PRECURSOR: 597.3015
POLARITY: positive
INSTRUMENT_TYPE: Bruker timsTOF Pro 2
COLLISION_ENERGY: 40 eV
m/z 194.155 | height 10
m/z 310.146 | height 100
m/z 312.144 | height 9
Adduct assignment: [2M+Na]+
Calculate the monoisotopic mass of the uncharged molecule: 287.1555
What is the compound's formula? C14H25NO3S
Key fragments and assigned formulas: 310.146 C14H25NNaO3S+; 194.155 C12H20NO+
Connectivity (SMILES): CCS(=O)(=O)CC(C)N(C)C(=O)C1CC2CCC1C2
Name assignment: N-[1-(ethanesulfonyl)propan-2-yl]-N-methylbicyclo[2.2.1]heptane-2-carboxamide
